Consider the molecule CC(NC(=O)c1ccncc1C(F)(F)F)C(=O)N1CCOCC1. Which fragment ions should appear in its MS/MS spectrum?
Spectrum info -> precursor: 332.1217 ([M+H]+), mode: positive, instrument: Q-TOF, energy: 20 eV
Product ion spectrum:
strong (>30%): 332.122 [C14H17F3N3O3+] 217.059 [C9H8F3N2O+]
medium (5-30%): 245.054 [C10H8F3N2O2+] 88.076 [C4H10NO+]
Ion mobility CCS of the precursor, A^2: 179.8
